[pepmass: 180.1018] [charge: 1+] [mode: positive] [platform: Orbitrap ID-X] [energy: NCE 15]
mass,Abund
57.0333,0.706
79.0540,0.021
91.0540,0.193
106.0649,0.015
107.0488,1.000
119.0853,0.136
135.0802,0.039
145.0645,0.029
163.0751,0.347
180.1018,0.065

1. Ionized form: [M+H]+
2. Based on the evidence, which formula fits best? C10H13NO2
3. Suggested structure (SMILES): CC(C(=O)O)C(N)c1ccccc1
